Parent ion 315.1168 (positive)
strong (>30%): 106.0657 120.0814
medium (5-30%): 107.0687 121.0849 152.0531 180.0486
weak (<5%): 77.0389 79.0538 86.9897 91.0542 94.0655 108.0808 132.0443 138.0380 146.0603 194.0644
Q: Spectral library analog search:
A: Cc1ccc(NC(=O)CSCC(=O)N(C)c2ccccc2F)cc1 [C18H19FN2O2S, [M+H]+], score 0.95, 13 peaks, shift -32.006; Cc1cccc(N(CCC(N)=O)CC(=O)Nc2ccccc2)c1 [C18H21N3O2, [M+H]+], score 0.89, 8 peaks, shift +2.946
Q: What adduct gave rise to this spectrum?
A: [M+H]+
Q: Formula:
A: C17H18N2O2S
Q: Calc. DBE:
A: 10
Q: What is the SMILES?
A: Cc1ccc(NC(=O)CSCC(=O)Nc2ccccc2)cc1
Q: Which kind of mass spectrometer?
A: Bruker timsTOF Pro 2
Q: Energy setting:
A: 40 eV
Q: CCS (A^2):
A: 179.6
